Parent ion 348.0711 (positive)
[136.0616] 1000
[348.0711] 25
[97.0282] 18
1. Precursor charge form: [M+H]+
2. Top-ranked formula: C10H14N5O7P
3. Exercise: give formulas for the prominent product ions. 136.0616 C5H6N5+
4. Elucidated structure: Nc1ncnc2c1ncn2C1OC(COP(=O)(O)O)C(O)C1O
5. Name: 5'-adenylic acid
6. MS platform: Orbitrap ID-X
7. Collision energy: NCE 20%
